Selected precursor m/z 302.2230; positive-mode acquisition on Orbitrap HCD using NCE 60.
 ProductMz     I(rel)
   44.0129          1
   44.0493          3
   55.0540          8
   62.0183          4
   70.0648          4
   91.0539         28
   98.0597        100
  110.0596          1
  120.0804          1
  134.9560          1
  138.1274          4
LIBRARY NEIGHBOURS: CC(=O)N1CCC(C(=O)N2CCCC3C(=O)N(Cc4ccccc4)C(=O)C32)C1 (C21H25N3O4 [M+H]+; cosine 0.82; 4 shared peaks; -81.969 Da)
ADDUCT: [M+H]+
FORMULA: C18H27N3O
FRAGMENTS: 98.0597 C5H8NO+; 91.0539 C7H7+; 55.0540 C4H7+
RDBE: 7
SMILES: NC(=O)C1(N2CCCCC2)CCN(Cc2ccccc2)CC1
